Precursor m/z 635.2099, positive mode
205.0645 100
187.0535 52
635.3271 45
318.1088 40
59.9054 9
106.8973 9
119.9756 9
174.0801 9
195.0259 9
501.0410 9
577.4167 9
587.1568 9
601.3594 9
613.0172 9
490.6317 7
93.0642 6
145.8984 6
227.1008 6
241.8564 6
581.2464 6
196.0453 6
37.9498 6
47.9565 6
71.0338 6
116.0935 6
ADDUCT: [2M+H]+
FORMULA: C15H15N3O5
SMILES: Cc1ccn2c(=O)c(C(=O)N3CCOC(C(=O)O)C3)cnc2c1
NAME: 4-{8-methyl-4-oxo-4H-pyrido[1,2-a]pyrimidine-3-carbonyl}morpholine-2-carboxylic acid
INSTRUMENT: Bruker timsTOF Pro 2
COLLISION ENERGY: 40 eV
CCS: 284.2
